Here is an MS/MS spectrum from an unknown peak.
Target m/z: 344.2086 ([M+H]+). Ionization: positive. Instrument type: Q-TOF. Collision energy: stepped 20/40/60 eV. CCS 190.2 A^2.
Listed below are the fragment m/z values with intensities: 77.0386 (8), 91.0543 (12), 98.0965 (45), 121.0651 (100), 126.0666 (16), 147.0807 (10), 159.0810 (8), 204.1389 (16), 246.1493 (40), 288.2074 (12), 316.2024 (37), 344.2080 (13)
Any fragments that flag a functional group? 91.0543 = benzyl/tropylium; 77.0386 = phenyl. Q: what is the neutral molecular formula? C18H25N5O2. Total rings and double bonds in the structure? 9. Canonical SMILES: CCc1nnnn1CC(=O)N1CCCCCC1c1ccc(OC)cc1.
